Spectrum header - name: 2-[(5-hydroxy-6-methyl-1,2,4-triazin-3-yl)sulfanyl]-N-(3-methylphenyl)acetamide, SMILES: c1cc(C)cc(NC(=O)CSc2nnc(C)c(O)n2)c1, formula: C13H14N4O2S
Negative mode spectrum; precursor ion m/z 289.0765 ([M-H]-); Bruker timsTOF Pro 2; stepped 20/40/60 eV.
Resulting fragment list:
131.0614, Intensität 25; 142.0078, Intensität 14 <C4H4N3OS->; 156.0236, Intensität 8 <C5H6N3OS->; 182.0030, Intensität 11 <C6H4N3O2S->; 215.0946, Intensität 100; 289.0759, Intensität 9 <C13H13N4O2S->
